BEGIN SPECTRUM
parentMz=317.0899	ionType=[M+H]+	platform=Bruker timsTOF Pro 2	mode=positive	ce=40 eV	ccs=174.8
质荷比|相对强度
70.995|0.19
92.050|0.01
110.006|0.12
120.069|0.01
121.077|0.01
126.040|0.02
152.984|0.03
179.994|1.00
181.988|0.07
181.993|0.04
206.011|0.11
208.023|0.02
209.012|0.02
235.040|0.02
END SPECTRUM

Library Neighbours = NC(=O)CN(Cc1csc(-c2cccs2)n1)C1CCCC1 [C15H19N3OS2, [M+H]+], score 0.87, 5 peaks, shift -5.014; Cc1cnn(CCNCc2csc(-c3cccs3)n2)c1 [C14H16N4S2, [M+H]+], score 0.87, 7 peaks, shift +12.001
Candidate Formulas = C15H16N4S2 (+3.1 ppm), C13H26Cl2S2 (-8.5 ppm), C15H19ClFO2P (+9.8 ppm); 68 CHNOPSFCl formulas within 10 ppm
Formula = C15H16N4S2
Fragments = 206.011 C10H8NS2+, 179.994 C8H6NS2+, 110.006 C5H4NS+
Smiles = Cc1cnn(C2CN(Cc3csc(-c4cccs4)n3)C2)c1
